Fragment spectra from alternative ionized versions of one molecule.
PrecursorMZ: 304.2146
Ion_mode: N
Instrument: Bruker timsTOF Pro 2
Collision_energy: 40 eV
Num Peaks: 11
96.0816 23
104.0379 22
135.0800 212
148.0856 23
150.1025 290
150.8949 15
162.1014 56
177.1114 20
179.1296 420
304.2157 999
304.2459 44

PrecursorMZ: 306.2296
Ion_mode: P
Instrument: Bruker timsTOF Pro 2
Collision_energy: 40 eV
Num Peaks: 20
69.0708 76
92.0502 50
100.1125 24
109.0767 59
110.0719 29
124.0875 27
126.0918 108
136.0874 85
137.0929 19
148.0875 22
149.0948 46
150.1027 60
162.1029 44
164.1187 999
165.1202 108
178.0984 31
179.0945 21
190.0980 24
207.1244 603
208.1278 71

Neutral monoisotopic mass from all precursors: 305.2219 from 304.2146 as [M-H]-, 305.2223 from 306.2296 as [M+H]+.
Question: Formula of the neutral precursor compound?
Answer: C16H27N5O
Question: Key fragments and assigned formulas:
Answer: from the [M+H]+ precursor, 207.1244 C10H15N4O+; 164.1187 C9H14N3+; 136.0874 C7H10N3+; 126.0918 C7H12NO+; 69.0708 C5H9+
Question: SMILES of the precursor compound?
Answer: CCc1nc(C2CCN(C(=O)N(C)C3CCCC3)CC2)n[nH]1
Question: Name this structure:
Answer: N-cyclopentyl-4-(5-ethyl-1H-1,2,4-triazol-3-yl)-N-methylpiperidine-1-carboxamide
